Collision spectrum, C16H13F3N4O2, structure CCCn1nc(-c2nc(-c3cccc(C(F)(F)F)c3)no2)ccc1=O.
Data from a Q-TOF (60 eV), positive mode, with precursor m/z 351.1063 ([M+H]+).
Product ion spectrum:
BEGIN PEAKS
95.025;27
123.019;12
125.020;5 <C7H3F2+>
140.031;5
145.027;100 <C7H4F3+>
167.042;50
185.032;7 <C8H4F3N2+>
213.028;17 <C9H4F3N2O+>
END PEAKS
